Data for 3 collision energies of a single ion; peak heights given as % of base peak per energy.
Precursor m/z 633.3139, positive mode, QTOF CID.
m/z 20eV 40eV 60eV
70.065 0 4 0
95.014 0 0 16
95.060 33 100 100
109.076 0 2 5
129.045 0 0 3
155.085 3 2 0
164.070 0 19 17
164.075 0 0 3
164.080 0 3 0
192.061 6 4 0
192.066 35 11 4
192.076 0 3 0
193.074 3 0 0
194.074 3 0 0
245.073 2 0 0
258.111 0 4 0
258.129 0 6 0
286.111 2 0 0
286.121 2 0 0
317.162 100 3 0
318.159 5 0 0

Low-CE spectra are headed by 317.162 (C16H21N4O3+); high-CE spectra are headed by 95.060 (C5H7N2+).
Give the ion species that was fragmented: [2M+H]+. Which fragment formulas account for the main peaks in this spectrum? 317.162 C16H21N4O3+, 192.066 C10H10NO3+, 164.070 C9H10NO2+, 95.060 C5H7N2+, 95.014 C5H3O2+. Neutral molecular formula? C16H20N4O3. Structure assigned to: 1-(furan-2-carbonyl)-N-methyl-N-[(1-methyl-1H-pyrazol-4-yl)methyl]pyrrolidine-2-carboxamide. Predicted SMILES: CN(Cc1cnn(C)c1)C(=O)C1CCCN1C(=O)c1ccco1.
